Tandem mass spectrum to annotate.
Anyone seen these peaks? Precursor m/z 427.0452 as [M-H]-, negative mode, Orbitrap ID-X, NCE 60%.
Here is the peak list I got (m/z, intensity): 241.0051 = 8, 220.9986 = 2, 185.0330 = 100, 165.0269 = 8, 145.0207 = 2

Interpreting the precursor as [M-H]- gives M = 427.0452 + 1.0073, i.e. 428.0525 Da.
Candidate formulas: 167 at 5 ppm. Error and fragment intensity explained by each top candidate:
C16H7F3N10S -0.7 ppm, 100%
C14H10F2N6O8 -0.8 ppm, 100%
C18H10F6N4S -1.3 ppm, 100%
Coverage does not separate C18H10F6N4S from C16H7F3N10S; the formula is C18H10F6N4S (-1.3 ppm, RDBE 13).
Consistent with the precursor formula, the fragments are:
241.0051 C10H4F3N2S-, loss of C8H5F3N2
185.0330 C8H4F3N2-, loss of C10H5F3N2S
165.0269 C8H3F2N2-, loss of C10H6F4N2S
Fragment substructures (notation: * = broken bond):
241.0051 *c1csc(Nc2ccc(C(F)(F)F)cc2)n1
185.0330 *c1c(C(F)(F)F)nc2ccccn12
Pretty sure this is Antitumor Compound 1, C18H10F6N4S, SMILES FC(F)(F)c1ccc(Nc2nc(-c3c(C(F)(F)F)nc4ccccn34)cs2)cc1.
